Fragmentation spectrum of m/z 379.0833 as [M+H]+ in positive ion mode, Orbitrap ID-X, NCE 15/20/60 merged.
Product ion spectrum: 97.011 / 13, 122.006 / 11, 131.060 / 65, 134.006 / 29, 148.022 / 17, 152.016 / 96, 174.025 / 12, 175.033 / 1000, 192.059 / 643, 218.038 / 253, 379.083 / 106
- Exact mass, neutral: 378.0762
- Formula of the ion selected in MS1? C17H14F3N4OS+
- Best-fit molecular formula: C17H13F3N4OS
- Identify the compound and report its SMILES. c1cnc(CNC(=O)Nc2ccc(C(F)(F)F)cc2)c(-c2ccsc2)n1
